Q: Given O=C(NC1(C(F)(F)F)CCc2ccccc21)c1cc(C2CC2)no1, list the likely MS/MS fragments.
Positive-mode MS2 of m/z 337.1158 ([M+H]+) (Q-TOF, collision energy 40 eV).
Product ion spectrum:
80.051 8
108.045 6 C6H6NO+
134.048 6
145.045 8 C10H6F+
165.051 100 C10H7F2+
185.058 31 C10H8F3+
CCS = 256.5
